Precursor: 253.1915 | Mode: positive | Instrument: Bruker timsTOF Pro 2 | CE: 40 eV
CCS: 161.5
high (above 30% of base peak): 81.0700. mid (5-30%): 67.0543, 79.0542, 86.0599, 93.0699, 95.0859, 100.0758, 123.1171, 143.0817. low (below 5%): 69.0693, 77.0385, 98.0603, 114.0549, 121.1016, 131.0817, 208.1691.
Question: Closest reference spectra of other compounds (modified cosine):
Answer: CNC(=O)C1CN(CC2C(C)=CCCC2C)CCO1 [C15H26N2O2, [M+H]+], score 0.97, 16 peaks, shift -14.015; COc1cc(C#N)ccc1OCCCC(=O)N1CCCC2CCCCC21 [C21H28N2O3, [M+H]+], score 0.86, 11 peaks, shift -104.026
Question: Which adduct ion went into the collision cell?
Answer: [M+H]+
Question: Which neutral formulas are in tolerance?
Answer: C7H24N8S (-1.0 ppm), C14H24N2O2 (+1.8 ppm), C11H25FN2O3 (-2.8 ppm), C9H25ClN6 (+5.2 ppm), C7H21FN8O (+7.9 ppm)
Question: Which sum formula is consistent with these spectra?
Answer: C14H24N2O2
Question: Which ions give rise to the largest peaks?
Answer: 100.0758 C5H10NO+, 95.0859 C7H11+, 86.0599 C4H8NO+, 81.0700 C6H9+, 79.0542 C6H7+
Question: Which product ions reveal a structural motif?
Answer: 100.0758 = methylene-morpholinium
Question: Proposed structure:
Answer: CC1=CCCC(C)C1CN1CCOC(C(N)=O)C1
